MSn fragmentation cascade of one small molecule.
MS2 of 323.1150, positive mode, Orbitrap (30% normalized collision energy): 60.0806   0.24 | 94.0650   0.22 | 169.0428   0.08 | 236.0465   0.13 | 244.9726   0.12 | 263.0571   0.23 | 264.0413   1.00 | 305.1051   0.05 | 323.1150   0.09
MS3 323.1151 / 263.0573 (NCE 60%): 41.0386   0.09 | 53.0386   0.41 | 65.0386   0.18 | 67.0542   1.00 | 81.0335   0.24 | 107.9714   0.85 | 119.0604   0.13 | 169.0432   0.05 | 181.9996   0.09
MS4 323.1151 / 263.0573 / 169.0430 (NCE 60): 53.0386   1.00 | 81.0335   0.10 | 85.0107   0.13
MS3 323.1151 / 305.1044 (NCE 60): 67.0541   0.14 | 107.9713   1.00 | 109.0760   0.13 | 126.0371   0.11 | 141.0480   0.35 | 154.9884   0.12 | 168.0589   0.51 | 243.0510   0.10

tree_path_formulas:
C12H18F3N4OS+, minus C3H8O gives C9H10F3N4S+
C12H18F3N4OS+, minus H2O gives C12H16F3N4S+
{"adduct": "[M+H]+", "formula": "C12H17F3N4OS", "smiles": "CCCNC(=O)C1CCCN(c2nc(C(F)(F)F)ns2)C1"}
